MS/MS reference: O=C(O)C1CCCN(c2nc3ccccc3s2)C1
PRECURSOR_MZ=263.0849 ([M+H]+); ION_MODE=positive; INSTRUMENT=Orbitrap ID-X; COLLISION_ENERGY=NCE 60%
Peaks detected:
mz,intensity,formula
42.034,14,C2H4N+
53.038,16,C4H5+
65.038,8,C5H5+
67.054,69,C5H7+
92.049,8,C6H6N+
94.065,14,C6H8N+
109.010,7,
124.021,10,
136.021,28,C7H6NS+
149.029,14,
151.032,11,C7H7N2S+
152.016,68,
162.037,16,C9H8NS+
163.032,49,C8H7N2S+
175.032,9,C9H7N2S+
177.048,18,C9H9N2S+
189.048,100,C10H9N2S+
200.053,6,C12H10NS+
217.079,14,C12H13N2S+
227.064,15,C13H11N2S+
